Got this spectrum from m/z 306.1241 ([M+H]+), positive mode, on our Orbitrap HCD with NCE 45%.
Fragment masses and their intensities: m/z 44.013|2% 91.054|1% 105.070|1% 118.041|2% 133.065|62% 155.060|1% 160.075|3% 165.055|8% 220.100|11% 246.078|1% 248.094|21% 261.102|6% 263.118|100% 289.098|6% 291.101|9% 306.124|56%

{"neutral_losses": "CH3 (a methyl radical) to 291.101, H3N (ammonia) to 289.098, CHNO (isocyanic acid) to 263.118, CH3NO (formamide (or NH3 + CO)) to 261.102", "formula": "C18H15N3O2", "groups": "amide, methoxy, benzene ring, pyrimidine", "smiles": "COc1ccc(-c2ccnc(-c3ccc(C(N)=O)cc3)n2)cc1"}
